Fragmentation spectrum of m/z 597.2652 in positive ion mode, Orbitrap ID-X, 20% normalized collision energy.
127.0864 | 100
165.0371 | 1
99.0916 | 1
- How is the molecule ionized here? [M+H]+
- Empirical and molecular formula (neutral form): C33H36N6O3S
- The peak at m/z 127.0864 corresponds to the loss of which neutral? C27H26N4O2S
- Unsaturation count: 19
